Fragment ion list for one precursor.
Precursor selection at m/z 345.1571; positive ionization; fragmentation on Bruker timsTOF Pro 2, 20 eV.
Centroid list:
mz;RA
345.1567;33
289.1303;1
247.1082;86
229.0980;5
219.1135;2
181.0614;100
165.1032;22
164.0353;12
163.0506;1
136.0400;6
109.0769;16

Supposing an [M+H]+ ion, M works out to 345.1571 - 1.0073 = 344.1498 Da.
Within 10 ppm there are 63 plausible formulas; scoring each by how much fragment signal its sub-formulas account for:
C10H20N10O2S +2.0 ppm, 100%
C17H20N4O4 +4.0 ppm, 100%
C12H21ClN8O2 +6.5 ppm, 100%
Rather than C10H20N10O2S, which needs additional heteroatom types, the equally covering C17H20N4O4 is selected (+4.0 ppm, RDBE 10).
Consistent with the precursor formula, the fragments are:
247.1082 C13H15N2O3+, loss of C4H6N2O
229.0980 C13H13N2O2+, loss of C4H8N2O2
181.0614 C8H9N2O3+, loss of C9H12N2O
165.1032 C9H13N2O+, loss of C8H8N2O3
164.0353 C8H6NO3+, loss of C9H15N3O
136.0400 C7H6NO2+, loss of C10H15N3O2
109.0769 C6H9N2+, loss of C11H12N2O4
Confirmed: CCc1nc(C2(NC(=O)c3ccc(C(=O)O)c(C)n3)CCCC2)no1 (C17H20N4O4).
